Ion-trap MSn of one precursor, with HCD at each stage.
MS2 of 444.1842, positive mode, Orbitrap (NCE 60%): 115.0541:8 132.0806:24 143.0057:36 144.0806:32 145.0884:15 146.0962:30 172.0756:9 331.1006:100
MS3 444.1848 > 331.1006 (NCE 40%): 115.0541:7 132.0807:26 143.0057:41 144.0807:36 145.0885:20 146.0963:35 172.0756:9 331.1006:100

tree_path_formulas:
C24H28ClFN3O2+ -(C6H11NO)-> C18H17ClFN2O+
Adduct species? [M+H]+. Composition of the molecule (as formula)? C24H27ClFN3O2. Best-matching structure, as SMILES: O=C(CN1CCc2ccccc2C1C(=O)N1CCCCC1)NCc1ccc(F)cc1Cl. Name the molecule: N-[(2-CHLORO-4-FLUOROPHENYL)METHYL]-2-[1-(PIPERIDINE-1-CARBONYL)-1,2,3,4-TETRAHYDROISOQUINOLIN-2-YL]ACETAMIDE.
